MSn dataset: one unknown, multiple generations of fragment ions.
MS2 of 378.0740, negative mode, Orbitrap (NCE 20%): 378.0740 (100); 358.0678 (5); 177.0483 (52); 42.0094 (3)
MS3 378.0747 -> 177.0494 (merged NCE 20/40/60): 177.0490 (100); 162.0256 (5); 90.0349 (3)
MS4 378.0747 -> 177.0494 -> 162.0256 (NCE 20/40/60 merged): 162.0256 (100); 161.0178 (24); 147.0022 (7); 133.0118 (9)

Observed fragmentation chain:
C17H17FN3O2S2- -(C8H8FNO2S)-> C9H9N2S- -(CH3)-> C8H6N2S-
Precursor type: [M-H]-. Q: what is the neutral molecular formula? C17H18FN3O2S2. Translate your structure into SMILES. c1ccc(F)c(S(=O)(=O)NCCn2nc(C)c(-c3cccs3)c2C)c1.
